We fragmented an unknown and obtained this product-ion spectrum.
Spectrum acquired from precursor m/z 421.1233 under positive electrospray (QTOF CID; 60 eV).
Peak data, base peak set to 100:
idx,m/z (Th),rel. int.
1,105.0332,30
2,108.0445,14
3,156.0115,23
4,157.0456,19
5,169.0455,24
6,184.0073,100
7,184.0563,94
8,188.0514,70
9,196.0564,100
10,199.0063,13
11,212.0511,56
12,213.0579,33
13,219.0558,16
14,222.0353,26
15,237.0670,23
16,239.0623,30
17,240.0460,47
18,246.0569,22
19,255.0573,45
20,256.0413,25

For [M+H]+ the neutral molecule weighs 421.1233 - 1.0073 = 420.1160.
Taking C20H21FN2O5S from the 233 candidates at 10 ppm (+1.2 ppm error, RDBE 11).
Main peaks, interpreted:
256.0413 C14H7FNO3+, loss of C6H15NO2S
240.0460 C14H7FNO2+, loss of C6H15NO3S
222.0353 C14H5FNO+, loss of C6H17NO4S
212.0511 C13H7FNO+, loss of C7H15NO4S
196.0564 C13H7FN+, loss of C7H15NO5S
184.0563 C12H7FN+, loss of C8H15NO5S
156.0115 C6H6NO2S+, loss of C14H16FNO3
105.0332 C7H5O+, loss of C13H17FN2O4S; benzoyl
Substructure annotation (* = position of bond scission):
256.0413 *OC(=O)c1cc(NC(=O)c2cccc(*)c2)ccc1F
240.0460 *C(=O)c1cc(NC(=O)c2cccc(*)c2)ccc1F
212.0511 *c1cccc(C(=O)Nc2ccc(F)c(*)c2)c1
156.0115 *NS(=O)(=O)c1cccc(*)c1
Final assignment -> methyl 5-[3-(cyclopentylsulfamoyl)benzamido]-2-fluorobenzoate, C20H21FN2O5S, COC(=O)c1cc(NC(=O)c2cccc(S(=O)(=O)NC3CCCC3)c2)ccc1F
